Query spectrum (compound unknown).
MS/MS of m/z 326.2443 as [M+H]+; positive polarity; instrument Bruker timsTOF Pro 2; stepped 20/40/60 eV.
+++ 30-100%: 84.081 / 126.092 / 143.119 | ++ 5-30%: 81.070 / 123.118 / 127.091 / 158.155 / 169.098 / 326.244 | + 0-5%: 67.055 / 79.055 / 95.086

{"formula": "C17H31N3O3", "smiles": "CC(=O)N1CCC(NC(=O)NCC2(C(C)CCO)CCC2)CC1", "name": "1-(1-acetylpiperidin-4-yl)-3-{[1-(4-hydroxybutan-2-yl)cyclobutyl]methyl}urea"}
